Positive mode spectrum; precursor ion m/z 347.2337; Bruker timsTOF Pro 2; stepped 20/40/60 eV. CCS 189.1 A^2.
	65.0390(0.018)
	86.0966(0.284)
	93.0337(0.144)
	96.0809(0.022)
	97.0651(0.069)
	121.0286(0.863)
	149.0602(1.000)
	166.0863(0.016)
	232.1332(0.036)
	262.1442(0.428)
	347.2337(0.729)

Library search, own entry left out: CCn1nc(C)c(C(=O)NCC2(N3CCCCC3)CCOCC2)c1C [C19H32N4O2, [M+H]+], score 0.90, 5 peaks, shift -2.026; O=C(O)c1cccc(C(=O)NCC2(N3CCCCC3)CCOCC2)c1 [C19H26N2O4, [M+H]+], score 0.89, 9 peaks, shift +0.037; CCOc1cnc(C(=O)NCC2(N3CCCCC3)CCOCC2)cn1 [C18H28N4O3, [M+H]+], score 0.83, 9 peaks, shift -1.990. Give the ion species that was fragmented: [M+H]+. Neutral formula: C20H30N2O3. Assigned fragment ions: 262.1442 C15H20NO3+; 149.0602 C9H9O2+; 121.0286 C7H5O2+; 93.0337 C6H5O+; 86.0966 C5H12N+. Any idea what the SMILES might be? CCOc1ccc(C(=O)NCC2(N3CCCCC3)CCOCC2)cc1. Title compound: 4-ethoxy-N-{[4-(piperidin-1-yl)oxan-4-yl]methyl}benzamide.
